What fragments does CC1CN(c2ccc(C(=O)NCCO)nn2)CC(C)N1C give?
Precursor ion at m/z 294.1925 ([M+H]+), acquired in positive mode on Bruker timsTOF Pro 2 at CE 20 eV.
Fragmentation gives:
223.119:56[C10H15N4O2+] 233.140:36[C12H17N4O+] 251.150:10[C12H19N4O2+] 263.150:29[C13H19N4O2+] 276.183:4[C14H22N5O+] 294.193:100[C14H24N5O2+]
CCS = 175.3
